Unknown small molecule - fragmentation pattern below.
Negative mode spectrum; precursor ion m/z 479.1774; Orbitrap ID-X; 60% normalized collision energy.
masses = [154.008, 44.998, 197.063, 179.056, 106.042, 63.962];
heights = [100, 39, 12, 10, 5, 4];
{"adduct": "[M+HCOO]-", "neutral_mass": "434.1788", "formula": "C21H27FN4O3S", "rdbe": "10", "smiles": "CC(C)S(=O)(=O)c1ccc(CC(=O)NCC2CCN(c3ncc(F)cn3)CC2)cc1"}
